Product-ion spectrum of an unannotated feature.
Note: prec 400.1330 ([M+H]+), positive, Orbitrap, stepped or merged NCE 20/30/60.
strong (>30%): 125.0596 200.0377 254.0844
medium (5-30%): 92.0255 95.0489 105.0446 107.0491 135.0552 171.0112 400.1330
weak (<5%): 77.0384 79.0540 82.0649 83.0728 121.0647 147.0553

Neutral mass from [M+H]+: 400.1330 - 1.0073 = 399.1257 Da.
Accurate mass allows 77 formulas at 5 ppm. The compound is C20H21N3O4S (+1.1 ppm, 12 rings plus double bonds).
Explained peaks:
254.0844 C12H16NO3S+, loss of C8H6N2O
200.0377 C8H10NO3S+, loss of C12H12N2O
171.0112 C7H7O3S+, loss of C13H15N3O
107.0491 C7H7O+, loss of C13H15N3O3S
95.0489 C6H7O+, loss of C14H15N3O3S
Interpreted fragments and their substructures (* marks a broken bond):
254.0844 *C1CCCN(S(=O)(=O)c2cccc(OC)c2)C1
171.0112 *S(=O)(=O)c1cccc(OC)c1
107.0491 *c1cccc(OC)c1
95.0489 *Oc1cccc(*)c1
Pretty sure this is COc1cccc(S(=O)(=O)N2CCCC(n3cnc4ccccc4c3=O)C2)c1 - formula checks out as C20H21N3O4S.
Stereochemistry: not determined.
